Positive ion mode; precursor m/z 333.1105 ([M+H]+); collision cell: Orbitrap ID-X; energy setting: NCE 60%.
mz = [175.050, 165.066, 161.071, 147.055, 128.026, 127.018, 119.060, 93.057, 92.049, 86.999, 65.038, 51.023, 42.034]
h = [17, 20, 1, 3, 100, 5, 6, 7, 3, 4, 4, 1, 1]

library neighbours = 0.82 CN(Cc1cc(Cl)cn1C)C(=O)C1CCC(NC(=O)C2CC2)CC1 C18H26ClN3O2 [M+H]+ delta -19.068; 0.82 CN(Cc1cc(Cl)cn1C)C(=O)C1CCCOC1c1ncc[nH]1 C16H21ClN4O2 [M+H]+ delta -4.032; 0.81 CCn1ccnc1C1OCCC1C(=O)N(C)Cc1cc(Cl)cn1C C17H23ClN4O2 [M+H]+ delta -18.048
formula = C16H17ClN4O2
fragments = 175.050 C9H7N2O2+; 128.026 C6H7ClN+; 93.057 C6H7N+
smiles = CN(Cc1cc(Cl)cn1C)C(=O)c1ccc2[nH]c(=O)n(C)c2c1
